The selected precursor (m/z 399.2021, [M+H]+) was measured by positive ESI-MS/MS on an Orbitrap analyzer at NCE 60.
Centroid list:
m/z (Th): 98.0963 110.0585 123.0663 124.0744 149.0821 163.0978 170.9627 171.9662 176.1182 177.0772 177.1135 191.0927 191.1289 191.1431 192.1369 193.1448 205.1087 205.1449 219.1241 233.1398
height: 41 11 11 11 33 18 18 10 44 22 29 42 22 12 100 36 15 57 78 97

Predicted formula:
C21H26N4O4
What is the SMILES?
COc1cc(C(C)=O)ccc1OCC(=O)Nc1cc(N2CCC(C)CC2)ncn1
